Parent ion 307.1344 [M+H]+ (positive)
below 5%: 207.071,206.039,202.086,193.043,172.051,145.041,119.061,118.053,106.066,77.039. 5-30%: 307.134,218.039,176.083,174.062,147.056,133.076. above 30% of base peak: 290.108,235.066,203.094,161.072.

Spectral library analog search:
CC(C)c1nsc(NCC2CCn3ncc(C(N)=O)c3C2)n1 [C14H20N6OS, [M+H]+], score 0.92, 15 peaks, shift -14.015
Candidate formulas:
C14H24Cl2N2O (+1.8 ppm), C10H16F6N4 (-2.6 ppm), C13H18N6OS (+2.8 ppm), C7H21Cl2FN8 (+6.9 ppm); 40 CHNOPSFCl formulas within 10 ppm
Composition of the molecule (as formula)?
C13H18N6OS
Give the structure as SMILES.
CCc1nsc(NCC2CCn3ncc(C(N)=O)c3C2)n1
Which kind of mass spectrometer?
Bruker timsTOF Pro 2
Energy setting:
20/40/60 eV combined
CCS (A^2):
167.8
